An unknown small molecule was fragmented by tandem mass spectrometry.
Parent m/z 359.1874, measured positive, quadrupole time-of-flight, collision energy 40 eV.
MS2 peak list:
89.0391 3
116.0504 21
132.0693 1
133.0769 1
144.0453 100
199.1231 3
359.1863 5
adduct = [M+H]+
precursor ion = C22H23N4O+
fragments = 199.1231 C13H15N2+, 144.0453 C9H6NO+, 116.0504 C8H6N+
formula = C22H22N4O
rdbe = 14
groups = amide; nitrile; benzene ring; piperidine; imidazole
smiles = Cc1cc(C#N)ccc1C(=O)N1CCC(Cc2nc3ccccc3[nH]2)CC1
